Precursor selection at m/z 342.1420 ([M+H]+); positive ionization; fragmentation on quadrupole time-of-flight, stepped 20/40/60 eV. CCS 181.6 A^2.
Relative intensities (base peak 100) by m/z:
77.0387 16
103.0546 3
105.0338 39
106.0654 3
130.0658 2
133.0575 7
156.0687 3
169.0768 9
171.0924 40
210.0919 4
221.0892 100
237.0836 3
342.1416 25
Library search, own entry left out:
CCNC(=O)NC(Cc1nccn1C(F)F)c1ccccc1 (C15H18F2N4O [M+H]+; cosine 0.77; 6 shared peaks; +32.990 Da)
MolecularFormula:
C19H17F2N3O
What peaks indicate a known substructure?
105.0338 = benzoyl; 77.0387 = phenyl
Rings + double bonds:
12
Enter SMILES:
O=C(NC(Cc1nccn1C(F)F)c1ccccc1)c1ccccc1
